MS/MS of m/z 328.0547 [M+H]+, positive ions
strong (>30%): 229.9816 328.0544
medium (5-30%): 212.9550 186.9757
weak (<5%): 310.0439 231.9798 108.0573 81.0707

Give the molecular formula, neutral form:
C14H18BrNO3
Parent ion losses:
H2O (water) to 310.0439
SMILES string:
O(C)c1ccc(Br)c(C(=O)NC2CCC(O)CC2)c1
Instrument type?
Bruker timsTOF Pro 2
CE:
20 eV
Collision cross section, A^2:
167.7
